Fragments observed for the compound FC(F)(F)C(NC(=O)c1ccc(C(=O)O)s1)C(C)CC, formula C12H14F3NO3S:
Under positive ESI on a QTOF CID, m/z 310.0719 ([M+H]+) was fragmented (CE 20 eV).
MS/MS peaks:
154.9804 / 36%,
172.0074 / 3%,
234.0030 / 4%,
290.0665 / 76%,
310.0723 / 100%
Ion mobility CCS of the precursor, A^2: 165.9
